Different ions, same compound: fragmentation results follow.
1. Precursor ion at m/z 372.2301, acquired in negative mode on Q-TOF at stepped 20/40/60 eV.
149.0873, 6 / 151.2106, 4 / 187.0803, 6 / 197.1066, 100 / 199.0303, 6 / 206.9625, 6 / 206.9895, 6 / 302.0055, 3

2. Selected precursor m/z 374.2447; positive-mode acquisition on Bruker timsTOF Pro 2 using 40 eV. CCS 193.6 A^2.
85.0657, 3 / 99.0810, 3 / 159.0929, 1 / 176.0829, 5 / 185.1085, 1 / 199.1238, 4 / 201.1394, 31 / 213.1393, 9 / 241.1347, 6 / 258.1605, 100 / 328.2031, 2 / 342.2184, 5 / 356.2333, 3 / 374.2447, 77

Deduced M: 373.2374 from 372.2301 as [M-H]-; 373.2374 from 374.2447 as [M+H]+.
Formula	C21H31N3O3
Fragments	from the [M+H]+ precursor, 342.2184 C20H28N3O2+; 258.1605 C15H20N3O+; 241.1347 C15H17N2O+; 213.1393 C14H17N2+; 201.1394 C13H17N2+
Smiles	C1CCCC(c2nc3ccccc3n2CC(=O)NC(C)(CCO)COC)C1
